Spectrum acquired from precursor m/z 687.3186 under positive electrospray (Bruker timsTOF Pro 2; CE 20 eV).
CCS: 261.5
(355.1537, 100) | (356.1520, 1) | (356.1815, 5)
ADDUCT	[2M+Na]+
FORMULA	C17H21FN4O2
FRAGMENTS	355.1537 C17H21FN4NaO2+
